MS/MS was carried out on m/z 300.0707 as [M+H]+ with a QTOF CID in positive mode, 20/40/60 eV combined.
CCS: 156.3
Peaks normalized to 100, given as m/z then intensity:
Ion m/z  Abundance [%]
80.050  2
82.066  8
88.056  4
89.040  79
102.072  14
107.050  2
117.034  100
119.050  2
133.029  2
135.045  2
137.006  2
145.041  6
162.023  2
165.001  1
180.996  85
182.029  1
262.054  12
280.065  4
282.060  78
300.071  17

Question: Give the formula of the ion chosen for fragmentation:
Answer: C13H15FNO4S+
Question: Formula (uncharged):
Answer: C13H14FNO4S
Question: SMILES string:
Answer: O=S(=O)(c1cccc2ccoc12)N1CC(F)CC1CO
